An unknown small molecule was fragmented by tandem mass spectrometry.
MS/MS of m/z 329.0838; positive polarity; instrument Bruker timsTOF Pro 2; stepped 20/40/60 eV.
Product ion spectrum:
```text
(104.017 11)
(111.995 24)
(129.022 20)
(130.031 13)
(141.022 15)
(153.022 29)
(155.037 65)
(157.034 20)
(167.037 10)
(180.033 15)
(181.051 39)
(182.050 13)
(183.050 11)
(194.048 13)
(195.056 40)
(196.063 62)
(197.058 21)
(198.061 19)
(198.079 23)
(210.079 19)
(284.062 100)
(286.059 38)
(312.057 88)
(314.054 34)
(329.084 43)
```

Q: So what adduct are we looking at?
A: [M+H]+
Q: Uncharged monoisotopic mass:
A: 328.0761
Q: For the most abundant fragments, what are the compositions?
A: 312.057 C13H15ClN3O2S+, 284.062 C12H15ClN3OS+, 198.079 C9H13ClN3+, 196.063 C9H11ClN3+, 155.037 C7H8ClN2+, 153.022 C7H6ClN2+, 129.022 C5H6ClN2+, 111.995 C5H3ClN+
Q: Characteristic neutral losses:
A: H3N (ammonia) to 312.057; CH3NO (formamide (or NH3 + CO)) to 284.062
Q: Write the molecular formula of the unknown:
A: C13H17ClN4O2S
Q: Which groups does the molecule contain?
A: amide, aniline nitrogen, thioether, pyridine, piperazine, aryl chloride
Q: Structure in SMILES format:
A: C1CN(c2ccc(Cl)cn2)CCN1C(=O)CSCC(N)=O
